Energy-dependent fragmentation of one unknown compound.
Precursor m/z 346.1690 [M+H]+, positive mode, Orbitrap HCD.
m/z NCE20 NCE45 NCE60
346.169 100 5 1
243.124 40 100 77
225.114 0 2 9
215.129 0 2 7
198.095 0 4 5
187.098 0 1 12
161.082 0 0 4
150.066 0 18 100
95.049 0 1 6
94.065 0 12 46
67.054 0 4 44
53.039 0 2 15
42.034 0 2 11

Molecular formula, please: C17H23N5OS
Assigned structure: Cn1c(N2CCCC(C(=O)N3CCSCC3)C2)nc2cccnc21
